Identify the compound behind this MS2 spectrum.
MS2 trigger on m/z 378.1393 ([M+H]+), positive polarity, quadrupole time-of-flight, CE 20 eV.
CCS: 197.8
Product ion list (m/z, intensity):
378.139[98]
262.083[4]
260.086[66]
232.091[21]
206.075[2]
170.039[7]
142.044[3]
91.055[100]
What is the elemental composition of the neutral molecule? C20H19N5OS. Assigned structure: Cc1nnc(SC(C)C(=O)Nc2cccc(C#N)c2)n1Cc1ccccc1.
